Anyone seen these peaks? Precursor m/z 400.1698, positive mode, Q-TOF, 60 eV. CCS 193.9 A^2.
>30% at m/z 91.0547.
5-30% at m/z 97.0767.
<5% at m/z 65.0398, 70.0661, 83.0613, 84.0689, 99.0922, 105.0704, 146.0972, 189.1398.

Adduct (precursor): [M+H]+. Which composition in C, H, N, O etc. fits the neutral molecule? C21H25N3O3S. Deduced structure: O=C(CN1CCN(Cc2ccccc2)CC1)Nc1ccc2c(c1)S(=O)(=O)CC2.
